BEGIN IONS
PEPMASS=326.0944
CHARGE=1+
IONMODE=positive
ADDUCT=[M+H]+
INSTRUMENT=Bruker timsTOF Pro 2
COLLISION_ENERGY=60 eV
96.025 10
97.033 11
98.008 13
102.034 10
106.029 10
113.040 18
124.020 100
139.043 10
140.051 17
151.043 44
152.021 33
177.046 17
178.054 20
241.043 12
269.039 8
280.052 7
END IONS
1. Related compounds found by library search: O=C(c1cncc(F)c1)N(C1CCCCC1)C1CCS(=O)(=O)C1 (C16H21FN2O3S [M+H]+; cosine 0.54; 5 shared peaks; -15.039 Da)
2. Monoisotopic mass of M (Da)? 325.0863
3. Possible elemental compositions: C9H14ClF2N7O2 (+1.7 ppm), C17H12FN3O3 (+2.6 ppm), C8H19Cl2F2N5O2 (-3.9 ppm), C10H20F4NO2PS (-5.3 ppm), C20H11N3O2 (+6.1 ppm); 67 CHNOPSFCl formulas within 10 ppm
4. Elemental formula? C17H12FN3O3
5. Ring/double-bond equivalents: 13
6. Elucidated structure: COc1cc2c(Oc3ccc(C#N)cc3OC)ncnc2cc1F
